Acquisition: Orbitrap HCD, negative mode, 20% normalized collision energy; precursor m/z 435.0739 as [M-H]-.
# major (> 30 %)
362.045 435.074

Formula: C23H17ClN2O5
Smiles: COC(=O)COc1cc(-c2cccc(Cl)c2)nc2ccc(NC(=O)c3ccco3)cc12
Name: METHYL 2-{[2-(3-CHLOROPHENYL)-6-(FURAN-2-AMIDO)QUINOLIN-4-YL]OXY}ACETATE
